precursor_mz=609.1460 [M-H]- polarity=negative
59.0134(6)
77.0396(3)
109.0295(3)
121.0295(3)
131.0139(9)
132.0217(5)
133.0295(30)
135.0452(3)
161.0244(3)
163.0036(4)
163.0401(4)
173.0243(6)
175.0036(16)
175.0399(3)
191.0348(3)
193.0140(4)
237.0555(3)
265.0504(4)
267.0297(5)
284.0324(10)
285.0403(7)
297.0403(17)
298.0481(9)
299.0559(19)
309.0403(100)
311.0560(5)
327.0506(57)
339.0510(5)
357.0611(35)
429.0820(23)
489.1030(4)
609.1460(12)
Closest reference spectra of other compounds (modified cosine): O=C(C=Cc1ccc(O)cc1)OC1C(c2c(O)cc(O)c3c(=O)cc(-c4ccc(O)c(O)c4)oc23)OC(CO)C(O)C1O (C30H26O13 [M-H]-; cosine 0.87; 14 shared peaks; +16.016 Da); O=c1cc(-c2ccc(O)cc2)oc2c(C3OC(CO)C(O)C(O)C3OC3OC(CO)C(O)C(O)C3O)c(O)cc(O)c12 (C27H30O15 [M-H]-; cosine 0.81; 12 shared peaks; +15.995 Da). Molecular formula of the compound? C27H30O16. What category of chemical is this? Phenylpropanoids and polyketides / Flavonoids. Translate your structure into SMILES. O=c1cc(-c2ccc(O)c(O)c2)oc2c(C3OC(CO)C(O)C(O)C3OC3OC(CO)C(O)C(O)C3O)c(O)cc(O)c12. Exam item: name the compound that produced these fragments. 2''-O-beta-L-galactopyranosylorientin. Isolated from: Trollius ledebouri, Cannabis sativa. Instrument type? Orbitrap ID-X, MSn scans merged into one pseudo-MS2. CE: NCE 20/30/40/45/60 merged.
